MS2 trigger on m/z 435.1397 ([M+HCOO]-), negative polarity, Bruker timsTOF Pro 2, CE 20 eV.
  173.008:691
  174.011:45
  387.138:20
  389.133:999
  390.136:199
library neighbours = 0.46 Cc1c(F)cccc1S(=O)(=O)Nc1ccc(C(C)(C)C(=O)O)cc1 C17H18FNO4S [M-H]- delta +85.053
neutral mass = 390.1413
candidate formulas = C20H23FN2O3S (+0.4 ppm), C28H19FO (-1.3 ppm), C23H22N2O2S (+3.3 ppm), C16H19FN8OS (+7.3 ppm), C16H27Cl2F3N2O (-9.6 ppm); 138 CHNOPSFCl formulas within 10 ppm
formula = C20H23FN2O3S
precursor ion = C21H24FN2O5S-
fragments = 389.133 C20H22FN2O3S-, 173.008 C7H6FO2S-
neutral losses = CH2O2 (formic acid from the adduct) to 389.133
smiles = CS(=O)(=O)c1ccc(F)c(C(=O)NC2CCN(Cc3ccccc3)CC2)c1
name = N-(1-benzylpiperidin-4-yl)-2-fluoro-5-methanesulfonylbenzamide
